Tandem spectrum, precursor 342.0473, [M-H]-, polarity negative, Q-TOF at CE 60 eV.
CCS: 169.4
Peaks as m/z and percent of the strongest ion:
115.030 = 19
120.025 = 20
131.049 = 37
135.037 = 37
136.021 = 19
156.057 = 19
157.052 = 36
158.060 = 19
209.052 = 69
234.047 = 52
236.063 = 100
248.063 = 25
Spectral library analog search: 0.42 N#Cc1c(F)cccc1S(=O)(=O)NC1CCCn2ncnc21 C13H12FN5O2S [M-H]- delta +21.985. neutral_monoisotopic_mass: 343.0539. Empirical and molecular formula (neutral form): C15H10FN5O2S. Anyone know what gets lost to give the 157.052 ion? C7H4FNO2S. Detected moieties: aniline nitrogen; nitrile; sulfonamide; benzene ring; aryl fluoride. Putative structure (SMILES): N#Cc1c(F)cccc1S(=O)(=O)Nc1cccc(-c2nnc[nH]2)c1.
